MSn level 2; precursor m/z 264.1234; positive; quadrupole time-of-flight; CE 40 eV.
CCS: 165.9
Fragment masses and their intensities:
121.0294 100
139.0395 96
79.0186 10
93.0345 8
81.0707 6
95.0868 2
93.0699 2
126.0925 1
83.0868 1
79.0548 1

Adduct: [M+H]+
Formula: C14H17NO4
Groups: carboxylic acid, amide, furan
Smiles: Cc1oc(CNC(=O)C2CC=CCC2)cc1C(=O)O
Name: 5-{[(cyclohex-3-en-1-yl)formamido]methyl}-2-methylfuran-3-carboxylic acid
